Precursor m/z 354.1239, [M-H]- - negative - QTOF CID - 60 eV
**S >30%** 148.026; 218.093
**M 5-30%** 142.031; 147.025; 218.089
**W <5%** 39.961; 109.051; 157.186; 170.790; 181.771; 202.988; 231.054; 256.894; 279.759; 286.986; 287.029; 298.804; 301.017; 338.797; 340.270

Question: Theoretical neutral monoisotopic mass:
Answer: 355.1308
Question: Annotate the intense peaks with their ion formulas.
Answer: 148.026 C5H3F3N2-, 147.025 C9H4FO-, 142.031 C9H4NO-
Question: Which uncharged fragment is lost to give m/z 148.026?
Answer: C12H13FNO
Question: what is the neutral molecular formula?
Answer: C17H17F4N3O
Question: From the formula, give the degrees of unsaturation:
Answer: 9
Question: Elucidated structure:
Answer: Cc1cc(F)ccc1C(=O)N1CCCC(c2ncc(C(F)(F)F)[nH]2)C1
Question: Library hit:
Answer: 1-(4-fluoro-2-methylbenzoyl)-3-[5-(trifluoromethyl)-1H-imidazol-2-yl]piperidine
